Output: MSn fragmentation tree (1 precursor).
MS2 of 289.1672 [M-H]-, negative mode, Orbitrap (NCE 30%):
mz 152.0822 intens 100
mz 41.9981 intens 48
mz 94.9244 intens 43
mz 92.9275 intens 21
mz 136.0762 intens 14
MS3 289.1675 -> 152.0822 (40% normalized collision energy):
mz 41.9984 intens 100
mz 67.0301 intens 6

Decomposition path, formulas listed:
C15H21N4O2- -(C8H11NO)-> C7H10N3O-
1. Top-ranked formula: C15H22N4O2
2. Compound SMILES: Cc1noc(C)c1C(C)(C)NC(=O)c1cnn(C(C)C)c1
